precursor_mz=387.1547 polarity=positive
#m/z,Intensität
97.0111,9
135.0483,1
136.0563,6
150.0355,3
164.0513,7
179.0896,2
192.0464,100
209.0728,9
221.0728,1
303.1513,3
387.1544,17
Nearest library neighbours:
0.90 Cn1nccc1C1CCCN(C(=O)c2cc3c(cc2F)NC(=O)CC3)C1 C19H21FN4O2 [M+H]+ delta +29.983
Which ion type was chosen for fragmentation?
[M+H]+
Molecular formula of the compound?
C21H23FN2O2S
What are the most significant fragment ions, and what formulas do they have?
209.0728 C10H10FN2O2+; 192.0464 C10H7FNO2+; 164.0513 C9H7FNO+; 136.0563 C8H7FN+; 97.0111 C5H5S+
Compound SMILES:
O=C1CCc2cc(C(=O)NCC3(c4cccs4)CCCCC3)c(F)cc2N1
Instrument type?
Bruker timsTOF Pro 2
Collision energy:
stepped 20/40/60 eV
Collision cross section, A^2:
192.2
